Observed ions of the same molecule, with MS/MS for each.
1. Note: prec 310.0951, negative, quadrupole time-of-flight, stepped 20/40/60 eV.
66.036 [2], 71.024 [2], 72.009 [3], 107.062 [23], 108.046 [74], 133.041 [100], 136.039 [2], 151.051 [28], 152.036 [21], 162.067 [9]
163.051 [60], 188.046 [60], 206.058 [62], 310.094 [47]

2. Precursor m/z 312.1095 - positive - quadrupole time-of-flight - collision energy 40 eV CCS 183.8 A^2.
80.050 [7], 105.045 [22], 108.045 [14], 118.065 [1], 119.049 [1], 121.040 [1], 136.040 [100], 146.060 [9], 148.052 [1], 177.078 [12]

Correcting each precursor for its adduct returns 311.1024 from 310.0951 as [M-H]-; 311.1022 from 312.1095 as [M+H]+.
Q: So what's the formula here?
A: C15H13N5O3
Q: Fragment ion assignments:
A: from the [M-H]- precursor, 188.046 C9H6N3O2-; 163.051 C8H7N2O2-; 151.051 C7H7N2O2-; 133.041 C7H5N2O-; 108.046 C6H6NO-
Q: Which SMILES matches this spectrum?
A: Cc1ccc(C(=O)NCc2nc(-c3cccnc3)no2)c(=O)[nH]1
